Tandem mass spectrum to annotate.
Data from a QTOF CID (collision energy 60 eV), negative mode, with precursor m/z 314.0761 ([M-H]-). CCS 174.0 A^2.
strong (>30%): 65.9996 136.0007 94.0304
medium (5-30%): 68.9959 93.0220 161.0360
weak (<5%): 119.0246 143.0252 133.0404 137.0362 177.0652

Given [M-H]-, one obtains M = 314.0761 + 1.0073 = 315.0834 Da.
Against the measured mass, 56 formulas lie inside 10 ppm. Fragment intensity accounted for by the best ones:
C13H12F3N3O3 +1.0 ppm, 100%
C8H13ClF3N7O +3.7 ppm, 97%
C7H13F3N7O2P +4.2 ppm, 100%
C11H17F3NO4P -4.3 ppm, 100%
C12H17ClF3NO3 -4.9 ppm, 97%
Equal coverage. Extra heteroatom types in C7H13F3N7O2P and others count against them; C13H12F3N3O3 stands (+1.0 ppm, RDBE 8).
Annotated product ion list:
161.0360 C8H5N2O2-, loss of C5H6F3NO
136.0007 C4HF3NO-, loss of C9H10N2O2
119.0246 C6H3N2O-, loss of C7H8F3NO2
94.0304 C5H4NO-, loss of C8H7F3N2O2
93.0220 C5H3NO-, loss of C8H8F3N2O2
68.9959 CF3-, loss of C12H11N3O3
Give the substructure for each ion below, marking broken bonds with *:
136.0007 *c1cc(C(F)(F)F)on1
119.0246 *NC(=O)c1cncc(*)c1
94.0304 *c1cncc(O)c1
93.0220 *c1cncc(O)c1
Answer: C13H12F3N3O3, CC(C)(NC(=O)c1cncc(O)c1)c1cc(C(F)(F)F)on1
